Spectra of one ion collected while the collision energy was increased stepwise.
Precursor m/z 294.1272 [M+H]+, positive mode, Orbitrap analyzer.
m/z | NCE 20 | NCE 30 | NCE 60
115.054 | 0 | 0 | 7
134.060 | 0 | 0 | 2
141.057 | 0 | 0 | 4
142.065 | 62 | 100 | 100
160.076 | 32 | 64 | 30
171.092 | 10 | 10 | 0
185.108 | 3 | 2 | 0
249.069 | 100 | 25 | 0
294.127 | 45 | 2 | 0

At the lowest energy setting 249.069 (C12H13N2O2S+) is the base peak; at the highest, 142.065 (C10H8N+) is.
Main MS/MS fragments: 249.069 C12H13N2O2S+; 171.092 C11H11N2+; 142.065 C10H8N+. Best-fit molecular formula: C14H19N3O2S. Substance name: N,N-dimethyl-2-{[(quinolin-8-yl)methyl]amino}ethane-1-sulfonamide. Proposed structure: CN(C)S(=O)(=O)CCNCc1cccc2cccnc12.
